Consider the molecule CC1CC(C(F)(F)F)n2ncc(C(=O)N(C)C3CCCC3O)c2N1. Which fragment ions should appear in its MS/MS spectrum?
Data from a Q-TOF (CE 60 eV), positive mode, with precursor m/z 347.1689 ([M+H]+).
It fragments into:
(81.045,56)
(93.008,59)
(94.040,227)
(98.021,69)
(98.096,190)
(103.036,68)
(110.036,255)
(136.051,1000)
(169.022,59)
(170.016,87)
(190.023,143)
(232.070,757)
Ion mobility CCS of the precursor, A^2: 177.3
